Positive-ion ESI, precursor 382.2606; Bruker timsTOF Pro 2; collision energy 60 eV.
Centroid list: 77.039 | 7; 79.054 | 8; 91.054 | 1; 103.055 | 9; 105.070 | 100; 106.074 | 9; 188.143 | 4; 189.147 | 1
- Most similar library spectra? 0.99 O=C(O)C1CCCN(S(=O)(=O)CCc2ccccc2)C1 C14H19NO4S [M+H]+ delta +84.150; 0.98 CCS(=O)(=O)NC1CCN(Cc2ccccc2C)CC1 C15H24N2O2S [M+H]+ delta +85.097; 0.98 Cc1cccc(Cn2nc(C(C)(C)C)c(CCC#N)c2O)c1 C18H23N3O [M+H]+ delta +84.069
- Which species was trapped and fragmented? [M+H]+
- Top-ranked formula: C22H31N5O
- Give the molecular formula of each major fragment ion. 105.070 C8H9+, 103.055 C8H7+, 79.054 C6H7+
- Detected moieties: lactam, secondary amine, tertiary amine, benzene ring, piperidine, pyrazole
- What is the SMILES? Cn1cc(C2NC(=O)CCC2NC2CCN(CCc3ccccc3)CC2)cn1
